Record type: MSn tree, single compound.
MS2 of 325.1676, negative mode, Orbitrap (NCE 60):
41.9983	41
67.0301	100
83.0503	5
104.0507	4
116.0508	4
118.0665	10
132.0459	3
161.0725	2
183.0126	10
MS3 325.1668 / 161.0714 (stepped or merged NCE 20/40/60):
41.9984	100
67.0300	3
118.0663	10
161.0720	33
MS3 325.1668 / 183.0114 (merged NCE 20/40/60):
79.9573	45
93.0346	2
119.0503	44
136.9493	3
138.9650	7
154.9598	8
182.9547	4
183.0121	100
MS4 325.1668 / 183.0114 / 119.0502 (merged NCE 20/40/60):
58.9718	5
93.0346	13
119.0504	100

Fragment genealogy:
C18H21N4O2-, minus C9H12N2O gives C9H9N2O-
adduct	[M-H]-
formula	C18H22N4O2
smiles	O=C(NC1CC(Cn2cccn2)CC1O)c1ccnc2c1CCC2
